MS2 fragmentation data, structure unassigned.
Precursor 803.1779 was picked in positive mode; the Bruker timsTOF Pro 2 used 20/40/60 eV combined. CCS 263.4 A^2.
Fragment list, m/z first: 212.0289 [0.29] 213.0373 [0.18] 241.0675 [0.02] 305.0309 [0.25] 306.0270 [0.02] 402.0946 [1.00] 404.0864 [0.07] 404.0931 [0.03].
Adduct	[2M+H]+
Neutral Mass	401.0868
Fragments	213.0373 C13H9OS+, 212.0289 C11H6N3S+
Formula	C19H19N3O3S2
Smiles	CCS(=O)(=O)c1ccc(Sc2ccccc2C(=O)Nc2cnn(C)c2)cc1
